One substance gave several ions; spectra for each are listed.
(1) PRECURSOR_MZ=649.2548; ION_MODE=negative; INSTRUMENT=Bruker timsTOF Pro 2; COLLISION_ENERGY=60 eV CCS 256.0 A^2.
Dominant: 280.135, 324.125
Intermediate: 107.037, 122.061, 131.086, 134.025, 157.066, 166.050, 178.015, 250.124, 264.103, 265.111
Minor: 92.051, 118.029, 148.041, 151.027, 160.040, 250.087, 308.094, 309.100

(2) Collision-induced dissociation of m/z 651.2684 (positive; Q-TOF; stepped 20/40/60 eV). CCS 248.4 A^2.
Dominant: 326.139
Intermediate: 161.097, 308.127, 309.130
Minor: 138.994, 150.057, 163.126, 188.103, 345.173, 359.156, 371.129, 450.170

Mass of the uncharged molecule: 325.1310 from 649.2548 as [2M-H]-, 325.1306 from 651.2684 as [2M+H]+.
formula	C19H19NO4
fragments	from the [2M-H]- precursor, 324.125 C19H18NO4-, 280.135 C18H18NO2-, 157.066 C11H9O-, 131.086 C10H11-, 122.061 C7H8NO-
name	rac-2-methoxy-4-[(1R,2R)-2-(3-methylphenyl)cyclopropaneamido]benzoic acid
smiles	c1c(C)cccc1C1CC1C(=O)Nc1ccc(C(=O)O)c(OC)c1
